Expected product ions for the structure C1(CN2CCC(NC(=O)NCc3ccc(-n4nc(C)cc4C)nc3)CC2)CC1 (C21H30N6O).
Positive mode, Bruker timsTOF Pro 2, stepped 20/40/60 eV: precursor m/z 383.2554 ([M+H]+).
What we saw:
383.2567=100.0, 229.1096=30.4, 138.1285=23.6, 186.1036=22.0, 155.1552=18.7, 181.1344=8.4, 84.0820=6.2, 283.1552=3.5, 203.1303=2.8, 143.0740=2.3
Collision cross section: 192.6
